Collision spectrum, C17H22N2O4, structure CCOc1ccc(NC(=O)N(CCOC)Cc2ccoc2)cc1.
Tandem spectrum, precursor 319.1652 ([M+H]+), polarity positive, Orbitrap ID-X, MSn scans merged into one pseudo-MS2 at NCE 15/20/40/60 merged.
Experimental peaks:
<peaks>
44.0494 8
53.0385 27
76.0755 32
81.0333 100
122.0599 8
124.0755 5
150.0912 5
156.1017 55
218.1175 15
287.1391 4
319.1648 11
</peaks>
